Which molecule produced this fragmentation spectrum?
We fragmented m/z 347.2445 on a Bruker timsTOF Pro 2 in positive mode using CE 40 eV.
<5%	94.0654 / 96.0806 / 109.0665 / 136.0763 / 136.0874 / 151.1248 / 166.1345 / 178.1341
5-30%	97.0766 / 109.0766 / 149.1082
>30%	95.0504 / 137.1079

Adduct [M+H]+ -> M = 347.2445 - 1.0073 = 346.2372 Da
Neutral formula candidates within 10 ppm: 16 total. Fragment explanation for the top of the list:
C19H30N4O2 +1.0 ppm, 99%
C16H31FN4O3 -2.3 ppm, 90%
C12H27FN10O +5.5 ppm, 99%
C16H34N4O2S -8.7 ppm, 89%
Result: C19H30N4O2 (+1.0 ppm, RDBE 7). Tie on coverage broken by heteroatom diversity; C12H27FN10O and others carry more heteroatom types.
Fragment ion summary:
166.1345 C9H16N3+, loss of C10H15NO2
149.1082 C9H13N2+, loss of C10H18N2O2
137.1079 C8H13N2+, loss of C11H18N2O2
109.0766 C6H9N2+, loss of C13H22N2O2
97.0766 C5H9N2+, loss of C14H22N2O2
95.0504 C6H7O+, loss of C13H24N4O
Bond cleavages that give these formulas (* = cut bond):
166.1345 *CNCc1cn(C)nc1C(C)C
137.1079 *Cc1cn(C)nc1C(C)C
97.0766 *Cc1cn(C)nc1*
95.0504 *C(*)c1ccc(C)o1
Identified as c1cc(C)oc1C(CNCc1cn(C)nc1C(C)C)N1CCOCC1 (molecular formula C19H30N4O2).
